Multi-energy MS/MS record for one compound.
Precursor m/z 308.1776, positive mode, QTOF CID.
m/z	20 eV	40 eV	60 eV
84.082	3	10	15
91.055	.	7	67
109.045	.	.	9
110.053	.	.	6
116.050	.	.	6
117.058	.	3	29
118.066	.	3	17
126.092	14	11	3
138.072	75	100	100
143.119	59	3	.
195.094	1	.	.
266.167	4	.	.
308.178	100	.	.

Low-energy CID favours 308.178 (C16H23FN3O2+), whereas high-energy CID favours 138.072 (C8H9FN+).
adduct: [M+H]+
formula: C16H22FN3O2
smiles: CC(=O)N1CCC(NC(=O)CNc2cccc(C)c2F)CC1
name: N-(1-acetylpiperidin-4-yl)-2-[(2-fluoro-3-methylphenyl)amino]acetamide
